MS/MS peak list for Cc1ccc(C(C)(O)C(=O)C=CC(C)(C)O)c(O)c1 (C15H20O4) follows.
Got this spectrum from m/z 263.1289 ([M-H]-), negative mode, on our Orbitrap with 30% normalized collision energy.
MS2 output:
above 30% of base peak: [59.0138 107.0503]
5-30%: [135.0453 145.0661 149.0610 151.0402 203.1076 221.1179]
